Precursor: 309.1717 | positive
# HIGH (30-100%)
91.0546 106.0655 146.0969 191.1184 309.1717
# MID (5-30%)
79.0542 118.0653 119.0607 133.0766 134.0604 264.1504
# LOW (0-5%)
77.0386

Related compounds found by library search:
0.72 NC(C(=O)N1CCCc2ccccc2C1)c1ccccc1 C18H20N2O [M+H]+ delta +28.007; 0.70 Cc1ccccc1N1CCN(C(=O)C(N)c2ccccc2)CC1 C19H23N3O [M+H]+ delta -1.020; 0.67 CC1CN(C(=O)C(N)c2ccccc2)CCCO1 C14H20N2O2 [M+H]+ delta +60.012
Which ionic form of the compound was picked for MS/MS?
[M+H]+
Neutral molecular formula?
C18H20N4O
Chemical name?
2-{[3-(1H-1,3-benzodiazol-1-yl)propyl]amino}-2-phenylacetamide
Any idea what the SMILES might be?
NC(=O)C(NCCCn1cnc2ccccc21)c1ccccc1
Which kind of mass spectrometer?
Bruker timsTOF Pro 2
Energy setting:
20/40/60 eV combined
Collision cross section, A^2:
173.6
